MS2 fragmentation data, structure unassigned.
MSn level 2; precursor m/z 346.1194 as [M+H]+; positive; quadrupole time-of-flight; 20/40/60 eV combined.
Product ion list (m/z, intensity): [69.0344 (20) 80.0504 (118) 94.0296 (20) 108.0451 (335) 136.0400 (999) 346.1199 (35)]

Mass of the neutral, [M+H]+ basis: 346.1194 - 1.0073 = 345.1121 Da
Neutral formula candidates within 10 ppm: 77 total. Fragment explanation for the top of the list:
C13H15N9OS +0.3 ppm, 100%
C14H21Cl2N5O -0.6 ppm, 100%
C20H15N3O3 +2.3 ppm, 100%
Tied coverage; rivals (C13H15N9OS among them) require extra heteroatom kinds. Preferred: C20H15N3O3, +2.3 ppm, RDBE 15.
Top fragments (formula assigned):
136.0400 C7H6NO2+, loss of C13H10N2O
108.0451 C6H6NO+, loss of C14H10N2O2
80.0504 C5H6N+, loss of C15H10N2O3
Fragment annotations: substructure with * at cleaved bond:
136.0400 *C(=O)c1ncoc1C1CC1
108.0451 *c1ncoc1C1CC1
Verdict: c1cc(Oc2cccc(NC(=O)c3ncoc3C3CC3)c2)ccc1C#N (formula C20H15N3O3).
